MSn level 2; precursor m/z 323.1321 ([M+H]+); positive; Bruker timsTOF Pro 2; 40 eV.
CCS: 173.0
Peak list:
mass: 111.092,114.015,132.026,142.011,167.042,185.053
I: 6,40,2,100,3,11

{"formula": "C15H16F2N4O2", "groups": "amide, pyridine, aryl fluoride", "smiles": "CC(NC(=O)c1ncc(F)cc1F)c1nc(C2CCCC2)no1"}
